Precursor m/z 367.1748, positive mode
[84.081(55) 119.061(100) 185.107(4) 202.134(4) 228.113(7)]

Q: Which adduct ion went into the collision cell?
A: [M+H]+
Q: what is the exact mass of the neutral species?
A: 366.1667
Q: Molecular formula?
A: C18H21F3N4O
Q: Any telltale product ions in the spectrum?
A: 84.081 = tetrahydropyridinium (piperidine type)
Q: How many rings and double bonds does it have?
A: 9
Q: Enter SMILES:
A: O=C(NC1CC(C(F)(F)F)C1)N1CCCCC1c1nc2ccccc2[nH]1
Q: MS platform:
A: Bruker timsTOF Pro 2
Q: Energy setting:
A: 40 eV
Q: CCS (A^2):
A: 190.6
